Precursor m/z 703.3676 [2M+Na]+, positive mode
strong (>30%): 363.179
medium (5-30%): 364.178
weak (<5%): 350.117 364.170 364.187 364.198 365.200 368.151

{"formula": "C19H24N4O2", "fragments": "363.179 C19H24N4NaO2+", "instrument": "Bruker timsTOF Pro 2", "collision_energy": "20 eV", "ccs": "261.9"}
